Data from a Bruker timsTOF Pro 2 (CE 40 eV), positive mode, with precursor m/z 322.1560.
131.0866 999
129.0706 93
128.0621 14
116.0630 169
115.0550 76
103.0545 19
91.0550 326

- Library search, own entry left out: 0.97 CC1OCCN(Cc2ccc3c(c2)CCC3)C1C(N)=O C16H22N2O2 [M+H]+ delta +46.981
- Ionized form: [M+H]+
- Candidate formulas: C19H19N3O2 (+3.1 ppm), C11H20F5N3O2 (+3.6 ppm), C15H25ClFNO3 (-6.2 ppm), C16H20F5N (-8.9 ppm), C12H24FN5S2 (+9.4 ppm); 34 CHNOPSFCl formulas within 10 ppm
- Which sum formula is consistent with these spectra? C19H19N3O2
- Key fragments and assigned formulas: 131.0866 C10H11+, 129.0706 C10H9+, 116.0630 C9H8+, 115.0550 C9H7+, 91.0550 C7H7+
- List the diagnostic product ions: 91.0550 = benzyl/tropylium
- SMILES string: Cc1cc(C(=O)NCc2ccc3c(c2)CCC3)c2c(C)noc2n1
